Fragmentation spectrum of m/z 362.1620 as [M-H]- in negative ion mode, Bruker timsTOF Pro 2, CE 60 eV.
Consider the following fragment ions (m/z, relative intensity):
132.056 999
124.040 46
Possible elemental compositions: C20H21N5O2 (-0.7 ppm), C10H28ClFN7O2P (-6.0 ppm), C12H25F4N5OS (-6.4 ppm); 52 CHNOPSFCl formulas within 10 ppm. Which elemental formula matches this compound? C20H21N5O2. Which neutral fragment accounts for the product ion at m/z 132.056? C13H14N2O2. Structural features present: amide, benzene ring, pyridine, imidazole. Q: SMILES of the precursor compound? O=C(CNC(=O)C1CC1)Nc1nc2ccccc2n1CCc1ccccn1.
